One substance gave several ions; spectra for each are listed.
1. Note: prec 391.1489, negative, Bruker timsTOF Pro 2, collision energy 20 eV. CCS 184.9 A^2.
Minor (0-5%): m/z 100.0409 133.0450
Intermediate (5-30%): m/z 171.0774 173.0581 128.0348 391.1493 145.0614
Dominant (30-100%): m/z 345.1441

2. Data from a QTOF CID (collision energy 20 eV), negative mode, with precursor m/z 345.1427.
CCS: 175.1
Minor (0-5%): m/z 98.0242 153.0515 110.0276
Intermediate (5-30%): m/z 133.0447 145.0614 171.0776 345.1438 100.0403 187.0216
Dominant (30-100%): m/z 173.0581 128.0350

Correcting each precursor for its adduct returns 346.1507 from 391.1489 as [M+HCOO]-, 346.1500 from 345.1427 as [M-H]-.
{"formula": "C16H21F3N2O3", "fragments": "from the [M+HCOO]- precursor, 345.1441 C16H20F3N2O3-, 171.0774 C7H11N2O3-, 145.0614 C5H9N2O3-, 128.0348 C5H6NO3-", "smiles": "CC(NC(=O)NC1COCC1O)C(C)c1ccccc1C(F)(F)F"}
